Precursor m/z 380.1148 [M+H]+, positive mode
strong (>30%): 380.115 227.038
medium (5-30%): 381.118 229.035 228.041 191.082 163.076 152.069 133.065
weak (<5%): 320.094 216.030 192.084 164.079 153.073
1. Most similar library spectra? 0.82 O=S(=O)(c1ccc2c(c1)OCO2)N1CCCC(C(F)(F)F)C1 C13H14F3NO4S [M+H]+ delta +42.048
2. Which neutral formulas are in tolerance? C11H24ClFN3O6P (0.0 ppm), C16H20F3NO4S (+2.7 ppm), C11H21ClF3N5O2S (+4.9 ppm); 125 CHNOPSFCl formulas within 10 ppm
3. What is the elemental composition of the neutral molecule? C16H20F3NO4S
4. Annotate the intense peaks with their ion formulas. 227.038 C10H11O4S+; 163.076 C10H11O2+; 152.069 C6H9F3N+; 133.065 C9H9O+
5. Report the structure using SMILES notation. O(C)C(=O)CCc1ccc(S(=O)(=O)N2CCCC(C(F)(F)F)C2)cc1
6. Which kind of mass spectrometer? Bruker timsTOF Pro 2
7. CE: 20 eV
8. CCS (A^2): 178.0
